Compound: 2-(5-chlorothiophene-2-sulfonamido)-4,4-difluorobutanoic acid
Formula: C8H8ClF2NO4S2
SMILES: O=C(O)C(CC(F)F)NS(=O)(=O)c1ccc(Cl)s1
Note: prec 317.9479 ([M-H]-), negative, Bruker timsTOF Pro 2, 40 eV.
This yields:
strong (>30%): 116.957
medium (5-30%): 80.981 159.953
weak (<5%): 180.920 195.930
CCS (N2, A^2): 156.4
